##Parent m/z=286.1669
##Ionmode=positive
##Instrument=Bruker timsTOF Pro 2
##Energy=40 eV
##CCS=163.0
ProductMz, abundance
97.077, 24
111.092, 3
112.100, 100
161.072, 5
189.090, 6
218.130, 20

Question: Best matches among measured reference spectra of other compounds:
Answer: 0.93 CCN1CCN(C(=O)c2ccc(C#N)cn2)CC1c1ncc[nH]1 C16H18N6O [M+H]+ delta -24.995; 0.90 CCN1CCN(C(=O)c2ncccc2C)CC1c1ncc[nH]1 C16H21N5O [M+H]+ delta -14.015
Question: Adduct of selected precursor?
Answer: [M+H]+
Question: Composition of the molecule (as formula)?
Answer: C15H19N5O
Question: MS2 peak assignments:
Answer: 218.130 C12H16N3O+, 189.090 C10H11N3O+, 161.072 C9H9N2O+, 112.100 C6H12N2+, 111.092 C6H11N2+, 97.077 C5H9N2+
Question: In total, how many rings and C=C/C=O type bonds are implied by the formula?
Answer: 9
Question: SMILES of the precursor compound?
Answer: n1cc[nH]c1C1CN(C(=O)c2ccccn2)CCN1CC
Question: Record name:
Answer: 1-ethyl-2-(1H-imidazol-2-yl)-4-(pyridine-2-carbonyl)piperazine
